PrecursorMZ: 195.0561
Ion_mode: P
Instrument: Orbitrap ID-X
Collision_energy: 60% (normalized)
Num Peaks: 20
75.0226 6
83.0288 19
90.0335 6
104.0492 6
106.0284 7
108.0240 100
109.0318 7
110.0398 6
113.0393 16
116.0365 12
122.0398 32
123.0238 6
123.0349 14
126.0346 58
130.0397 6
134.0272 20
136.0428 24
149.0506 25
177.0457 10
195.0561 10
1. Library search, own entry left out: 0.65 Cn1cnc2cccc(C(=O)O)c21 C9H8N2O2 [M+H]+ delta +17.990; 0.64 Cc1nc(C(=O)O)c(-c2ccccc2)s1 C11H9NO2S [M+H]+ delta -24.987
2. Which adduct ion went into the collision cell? [M+H]+
3. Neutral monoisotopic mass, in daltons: 194.0492
4. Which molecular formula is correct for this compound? C9H7FN2O2
5. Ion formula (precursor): C9H8FN2O2+
6. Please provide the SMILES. Cn1ncc2ccc(F)c(C(=O)O)c21
